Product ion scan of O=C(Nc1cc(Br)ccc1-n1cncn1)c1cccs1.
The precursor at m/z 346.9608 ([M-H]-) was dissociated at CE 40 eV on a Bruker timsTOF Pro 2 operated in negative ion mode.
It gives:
m/e:
68.027 78.918 82.997 156.020 158.035 183.030 183.035 235.946 262.952 262.958
rel. int.:
0.07 0.30 0.42 0.05 0.03 0.06 0.03 1.00 0.05 0.10
annotation:
[C2H2N3-] [Br-] [C4H3S-] - - [C9H3N4O-] - - - [C9H4BrN4O-]
